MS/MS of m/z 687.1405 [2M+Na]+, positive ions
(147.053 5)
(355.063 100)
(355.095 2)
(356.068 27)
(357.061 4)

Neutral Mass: 332.0743
Formula: C15H13FN4O2S
Smiles: N#Cc1cc(F)ccc1CSc1nnc(CN2CCCC2=O)o1
Instrument: Bruker timsTOF Pro 2
Collision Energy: 20/40/60 eV combined
Ccs: 240.2
